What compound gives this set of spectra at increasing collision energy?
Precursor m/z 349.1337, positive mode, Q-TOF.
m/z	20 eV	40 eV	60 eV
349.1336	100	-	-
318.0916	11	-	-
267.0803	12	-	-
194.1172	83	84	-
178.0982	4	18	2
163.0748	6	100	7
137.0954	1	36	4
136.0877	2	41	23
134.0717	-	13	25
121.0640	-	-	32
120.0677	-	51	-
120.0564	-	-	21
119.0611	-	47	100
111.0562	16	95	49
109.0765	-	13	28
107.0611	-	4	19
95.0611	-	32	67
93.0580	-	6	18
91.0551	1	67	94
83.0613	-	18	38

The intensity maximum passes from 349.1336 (C16H21N4O3S+) at low energy to 119.0611 (C7H7N2+) at high energy.
Adduct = [M+H]+
Fragments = 318.0916 C15H16N3O3S+; 267.0803 C12H15N2O3S+; 178.0982 C9H12N3O+; 136.0877 C7H10N3+; 134.0717 C7H8N3+; 120.0564 C6H6N3+; 119.0611 C7H7N2+; 111.0562 C5H7N2O+
Formula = C16H20N4O3S
Smiles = Cc1cccc(S(=O)(=O)NC2CC(=O)N(C)C2c2ccnn2C)c1
Name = 3-methyl-N-[(2R,3R)-1-methyl-2-(1-methyl-1H-pyrazol-5-yl)-5-oxopyrrolidin-3-yl]benzene-1-sulfonamide
